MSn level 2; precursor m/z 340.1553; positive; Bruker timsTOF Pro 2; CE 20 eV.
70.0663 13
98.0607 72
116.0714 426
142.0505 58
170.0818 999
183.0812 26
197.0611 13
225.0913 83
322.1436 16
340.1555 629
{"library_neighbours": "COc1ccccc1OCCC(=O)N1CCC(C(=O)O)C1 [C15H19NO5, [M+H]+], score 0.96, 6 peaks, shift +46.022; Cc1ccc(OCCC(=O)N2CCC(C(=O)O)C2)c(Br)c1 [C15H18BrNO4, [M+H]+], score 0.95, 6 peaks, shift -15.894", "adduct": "[M+H]+", "formula": "C20H21NO4", "fragments": "225.0913 C15H13O2+; 170.0818 C8H12NO3+; 116.0714 C5H10NO2+", "smiles": "O=C(O)C1CCN(C(=O)CCOc2ccccc2-c2ccccc2)C1", "name": "1-(3-{[1,1'-biphenyl]-2-yloxy}propanoyl)pyrrolidine-3-carboxylic acid"}
